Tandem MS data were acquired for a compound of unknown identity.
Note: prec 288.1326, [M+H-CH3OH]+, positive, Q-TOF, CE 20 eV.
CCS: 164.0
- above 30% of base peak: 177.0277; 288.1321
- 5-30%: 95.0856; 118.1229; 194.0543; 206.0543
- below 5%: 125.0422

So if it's [M+H-CH3OH]+, the molecule itself is 288.1326 + 31.0189 = 319.1515 Da.
Taking C14H20F3N3O2 from the 30 candidates at 10 ppm (+2.4 ppm error, RDBE 5).
Main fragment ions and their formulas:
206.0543 C7H7F3N3O+, loss of C6H10
194.0543 C6H7F3N3O+, loss of C7H10
177.0277 C6H4F3N2O+, loss of C7H13N
95.0856 C7H11+, loss of C6H6F3N3O
Hit: N-[(1-methoxycyclohexyl)methyl]-1-(2,2,2-trifluoroethyl)-1H-pyrazole-4-carboxamide, C14H20F3N3O2, COC1(CNC(=O)c2cnn(CC(F)(F)F)c2)CCCCC1
